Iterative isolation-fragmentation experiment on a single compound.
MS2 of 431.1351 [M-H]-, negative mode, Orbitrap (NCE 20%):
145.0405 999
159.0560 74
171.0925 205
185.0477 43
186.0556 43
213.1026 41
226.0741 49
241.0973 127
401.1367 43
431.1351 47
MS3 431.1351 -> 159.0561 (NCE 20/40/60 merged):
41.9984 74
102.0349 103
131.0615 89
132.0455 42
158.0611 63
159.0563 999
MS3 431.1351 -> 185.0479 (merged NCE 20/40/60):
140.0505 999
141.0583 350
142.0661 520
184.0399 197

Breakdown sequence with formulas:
C23H19N4O5- -(C14H12N2O4)-> C9H7N2O-
Formula	C23H20N4O5
Class	Organic acids and derivatives > Carboxylic acids and derivatives > Amino acids, peptides, and analogues
Np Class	Alkaloids; Anthranilic acid alkaloids
Name	Tryptoquivaline G
Smiles	CC1(C)C(=O)N2c3ccccc3C3(CC(n4cnc5ccccc5c4=O)C(=O)O3)C2N1O
